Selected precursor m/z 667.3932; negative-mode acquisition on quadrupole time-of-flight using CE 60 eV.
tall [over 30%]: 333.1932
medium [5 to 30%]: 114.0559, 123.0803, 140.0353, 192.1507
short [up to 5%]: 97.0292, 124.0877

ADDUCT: [2M-H]-
FORMULA: C17H26N4O3
FRAGMENTS: 333.1932 C17H25N4O3-; 140.0353 C6H6NO3-; 114.0559 C5H8NO2-
SMILES: CCCc1c(NC(=O)NC2CC(C(=O)O)C2)cnn1C1CCCC1
